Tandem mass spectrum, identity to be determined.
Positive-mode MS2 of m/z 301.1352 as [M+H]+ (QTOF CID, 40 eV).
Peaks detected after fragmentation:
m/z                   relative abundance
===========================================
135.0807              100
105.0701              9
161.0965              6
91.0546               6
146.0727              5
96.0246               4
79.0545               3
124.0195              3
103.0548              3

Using [M+H]+, the arithmetic 301.1352 - 1.0073 gives 300.1279 Da for M.
Elemental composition C17H17FN2O2 (+1.7 ppm, RDBE 10), picked from 36 formulas within 10 ppm.
Fragment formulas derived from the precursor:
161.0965 C11H13O+, loss of C6H5FN2O
146.0727 C10H10O+, loss of C7H8FN2O
135.0807 C9H11O+, loss of C8H7FN2O
105.0701 C8H9+, loss of C9H9FN2O2
96.0246 C5H3FN+, loss of C12H15NO2
91.0546 C7H7+, loss of C10H11FN2O2; benzyl/tropylium
79.0545 C6H7+, loss of C11H11FN2O2
Fragment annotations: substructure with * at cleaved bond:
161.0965 *CCCCc1ccc(OC)cc1*
146.0727 *CCCc1ccc(OC)cc1*
135.0807 *CCc1ccc(OC)cc1*
96.0246 *c1ncccc1F
Assigned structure COc1ccc2c(c1)N(C(=O)c1ncccc1F)CCCC2; molecular formula C17H17FN2O2.
